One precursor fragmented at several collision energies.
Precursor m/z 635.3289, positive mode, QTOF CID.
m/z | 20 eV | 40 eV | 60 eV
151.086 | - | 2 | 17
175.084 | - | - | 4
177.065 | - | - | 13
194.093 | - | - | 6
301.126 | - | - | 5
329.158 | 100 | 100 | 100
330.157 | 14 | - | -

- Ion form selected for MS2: [2M+Na]+
- Fragment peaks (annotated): 329.158 C15H22N4NaO3+, 177.065 C9H9N2O2+, 151.086 C8H11N2O+
- What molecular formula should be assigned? C15H22N4O3
- Tentative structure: CCOc1ncccc1CNC(=O)NC1CCCCNC1=O
